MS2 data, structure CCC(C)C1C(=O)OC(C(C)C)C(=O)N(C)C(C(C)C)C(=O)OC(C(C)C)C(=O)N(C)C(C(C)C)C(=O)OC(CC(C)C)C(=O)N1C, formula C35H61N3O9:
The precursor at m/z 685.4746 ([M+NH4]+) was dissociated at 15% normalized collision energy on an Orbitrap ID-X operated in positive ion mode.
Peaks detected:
Abundant [30-100%]: 210.1493 668.4485 [C35H62N3O9+]. Less abundant [5-30%]: 196.1335 228.1599 685.4741. Low abundance [0-5%]: 214.1443.
